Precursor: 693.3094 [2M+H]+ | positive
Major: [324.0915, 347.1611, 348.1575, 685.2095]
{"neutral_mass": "346.1504", "formula": "C16H21F3N2O3", "instrument": "Bruker timsTOF Pro 2", "collision_energy": "20 eV", "ccs": "238.3"}
